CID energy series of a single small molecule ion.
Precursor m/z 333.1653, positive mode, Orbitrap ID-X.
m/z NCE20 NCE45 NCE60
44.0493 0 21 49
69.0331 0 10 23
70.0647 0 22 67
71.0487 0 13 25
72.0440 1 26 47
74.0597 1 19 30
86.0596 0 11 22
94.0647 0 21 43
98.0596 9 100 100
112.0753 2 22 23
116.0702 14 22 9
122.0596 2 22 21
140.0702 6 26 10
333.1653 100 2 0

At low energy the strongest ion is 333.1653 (C14H25N2O7+), but at high energy 98.0596 (C5H8NO+) outgrows it.
1. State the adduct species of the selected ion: [M+H]+
2. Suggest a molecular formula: C14H24N2O7
3. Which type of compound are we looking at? 1,4-dioxanes
4. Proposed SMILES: CNC1C(O)C(NC)C2OC3(O)C(=O)CC(C)OC3OC2C1O
5. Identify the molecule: Spectinomycin
